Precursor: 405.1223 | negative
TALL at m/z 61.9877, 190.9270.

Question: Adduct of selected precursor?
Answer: [M+Cl]-
Question: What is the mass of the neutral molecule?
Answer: 370.1529
Question: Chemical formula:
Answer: C20H22N2O5
Question: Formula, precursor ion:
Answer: C20H22ClN2O5-
Question: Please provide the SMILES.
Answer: COc1cc(OC)cc(C(=O)Nc2ccc(N3CCCC3=O)c(OC)c2)c1
Question: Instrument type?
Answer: Orbitrap ID-X
Question: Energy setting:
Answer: NCE 15
